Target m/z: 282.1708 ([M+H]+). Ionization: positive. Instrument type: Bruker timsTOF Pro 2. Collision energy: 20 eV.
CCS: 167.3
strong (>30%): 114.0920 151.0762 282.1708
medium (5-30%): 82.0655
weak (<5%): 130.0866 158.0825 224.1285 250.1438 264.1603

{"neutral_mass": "281.1627", "formula": "C15H23NO4", "fragments": "151.0762 C9H11O2+, 114.0920 C6H12NO+, 82.0655 C5H8N+", "smiles": "CCc1cc(C(=O)N2CC(OC)CC2CO)oc1CC", "name": "[(2S,4R)-1-(4,5-diethylfuran-2-carbonyl)-4-methoxypyrrolidin-2-yl]methanol"}
